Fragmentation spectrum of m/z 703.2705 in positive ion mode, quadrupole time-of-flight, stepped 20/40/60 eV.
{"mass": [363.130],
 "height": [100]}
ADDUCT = [2M+Na]+
NEUTRAL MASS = 340.1399
FORMULA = C17H19F3N2O2
PRECURSOR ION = C34H38F6N4NaO4+
